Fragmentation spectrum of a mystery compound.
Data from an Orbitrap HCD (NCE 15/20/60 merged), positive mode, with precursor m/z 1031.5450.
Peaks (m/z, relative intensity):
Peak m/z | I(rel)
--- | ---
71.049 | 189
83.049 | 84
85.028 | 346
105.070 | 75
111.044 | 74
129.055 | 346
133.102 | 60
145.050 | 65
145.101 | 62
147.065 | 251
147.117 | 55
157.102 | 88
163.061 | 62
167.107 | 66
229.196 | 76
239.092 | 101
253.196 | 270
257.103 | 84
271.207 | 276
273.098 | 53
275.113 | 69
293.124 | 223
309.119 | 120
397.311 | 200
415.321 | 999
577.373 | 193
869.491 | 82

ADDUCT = [M+H]+
NEUTRAL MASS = 1030.5349
PRECURSOR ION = C51H83O21+
FRAGMENTS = 147.065 C6H11O4+; 129.055 C6H9O3+; 85.028 C4H5O2+
FORMULA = C51H82O21
RDBE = 11
CLASS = Lipids and lipid-like molecules > Steroids and steroid derivatives > Steroidal glycosides
NP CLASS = Terpenoids / Steroids / Furostane steroids
GROUPS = alcohol; glycoside; steroid-type tetracycle
SMILES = CC1=C(CCC(C)COC2OC(CO)C(O)C(O)C2O)OC2CC3C4CC=C5CC(OC6OC(CO)C(OC7OC(C)C(O)C(O)C7O)C(O)C6OC6OC(C)C(O)C(O)C6O)CCC5(C)C4CCC3(C)C12
NAME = Pseudoprotodioscin
REPORTED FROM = Smilax china, Dioscorea panthaica and 9 more
